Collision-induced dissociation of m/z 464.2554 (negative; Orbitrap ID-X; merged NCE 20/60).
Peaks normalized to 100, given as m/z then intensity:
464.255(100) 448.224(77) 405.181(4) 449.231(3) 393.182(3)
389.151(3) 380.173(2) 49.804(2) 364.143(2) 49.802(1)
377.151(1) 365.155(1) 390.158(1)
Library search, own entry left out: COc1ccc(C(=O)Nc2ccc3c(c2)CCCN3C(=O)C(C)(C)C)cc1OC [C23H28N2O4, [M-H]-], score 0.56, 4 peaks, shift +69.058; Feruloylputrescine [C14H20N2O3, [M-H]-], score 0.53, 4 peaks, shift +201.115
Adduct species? [M-H]-
Which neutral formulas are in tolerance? C19H39N5O6S (+1.2 ppm), C24H36FN3O5 (-2.6 ppm), C28H31N7 (-3.0 ppm), C20H37F6N3S (+3.1 ppm), C20H32FN9O3 (+3.1 ppm); 51 CHNOPSFCl formulas within 5 ppm
Elemental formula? C28H31N7
Name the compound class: Organoheterocyclic compounds > Benzimidazoles > Phenylbenzimidazoles
What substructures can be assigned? tertiary amine; aniline nitrogen; benzene ring; piperazine; imidazole
Structure, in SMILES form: Cc1cc(N(C)C)ccc1-c1nc2ccc(-c3nc4ccc(N5CCN(C)CC5)cc4[nH]3)cc2[nH]1
Identified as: Methylproamine
